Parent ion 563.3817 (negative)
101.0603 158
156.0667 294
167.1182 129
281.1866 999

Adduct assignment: [2M-H]-
Neutral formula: C15H26N2O3
Ion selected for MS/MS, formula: C30H51N4O6-
Fragment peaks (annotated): 281.1866 C15H25N2O3-, 167.1182 C9H15N2O-, 156.0667 C7H10NO3-, 101.0603 C5H9O2-
Annotated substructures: carboxylic acid, urea, piperidine
Please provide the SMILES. C(=O)(NCC(C(=O)O)C(C)C)N1CCC(C2CC2)CC1
MS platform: Bruker timsTOF Pro 2
Which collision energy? 60 eV
CCS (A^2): 239.6
